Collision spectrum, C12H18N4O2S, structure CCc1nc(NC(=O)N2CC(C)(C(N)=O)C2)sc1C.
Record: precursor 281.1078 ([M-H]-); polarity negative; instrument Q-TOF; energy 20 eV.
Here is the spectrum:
30-100%: [113.0715; 281.1074]
5-30%: [84.0450; 196.0546]
0-5%: [139.0514; 140.0405]
CCS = 182.6
